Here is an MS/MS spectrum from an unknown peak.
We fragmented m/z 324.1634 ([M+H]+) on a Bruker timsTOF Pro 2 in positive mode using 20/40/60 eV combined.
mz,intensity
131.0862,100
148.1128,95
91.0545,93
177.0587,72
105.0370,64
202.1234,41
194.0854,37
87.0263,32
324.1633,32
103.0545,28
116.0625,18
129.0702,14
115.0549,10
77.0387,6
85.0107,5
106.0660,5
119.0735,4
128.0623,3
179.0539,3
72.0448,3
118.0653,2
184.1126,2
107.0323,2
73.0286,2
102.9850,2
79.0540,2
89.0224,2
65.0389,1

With [M+H]+ as the ion type, we get M = 324.1634 - 1.0073 = 323.1561.
Of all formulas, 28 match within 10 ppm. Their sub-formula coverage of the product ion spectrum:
C15H19F2N5O +1.1 ppm, 82%
C17H25NO3S +1.9 ppm, 98%
C11H26N5O2PS +5.1 ppm, 80%
C17H22FNO4 +8.8 ppm, 76%
C12H23F2N5OS -9.3 ppm, 74%
C17H25NO3S explains m/z 87.0263 as C4H7S+, a fragment for which C15H19F2N5O has no subformula.
Going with C17H25NO3S here - most fragments fit it, +1.9 ppm off, RDBE 6.
Which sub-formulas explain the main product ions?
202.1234 C13H16NO+, loss of C4H10O2S
194.0854 C7H16NO3S+, loss of C10H10
177.0587 C7H13O3S+, loss of C10H13N
148.1128 C10H14N+, loss of C7H12O3S
131.0862 C10H11+, loss of C7H15NO3S
105.0370 C4H9OS+, loss of C13H17NO2
91.0545 C7H7+, loss of C10H19NO3S
Proposed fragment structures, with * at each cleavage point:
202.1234 *CCC(=O)NCC1(c2ccccc2)CC1
194.0854 *NC(=O)CCS(=O)(=O)CC(C)C
177.0587 *C(=O)CCS(=O)(=O)CC(C)C
148.1128 *NCC1(c2ccccc2)CC1
The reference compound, CC(C)CS(=O)(=O)CCC(=O)NCC1(c2ccccc2)CC1, has the formula C17H25NO3S.
